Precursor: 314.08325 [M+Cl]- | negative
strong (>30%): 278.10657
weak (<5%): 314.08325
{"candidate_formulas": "C13H18N3O2P (+0.7 ppm), C11H21NO5S (-0.7 ppm), C12H14FN5O2 (+2.5 ppm), C11H19ClFN3O2 (-4.1 ppm), C12H22FNOS2 (+4.2 ppm); 10 CHNOPSFCl formulas within 5 ppm", "formula": "C11H21NO5S", "fragments": "278.10657 C11H20NO5S-", "smiles": "COCC(C)S(=O)(=O)NC1CCC(C(=O)O)CC1", "instrument": "Orbitrap ID-X", "collision_energy": "15% (normalized)"}
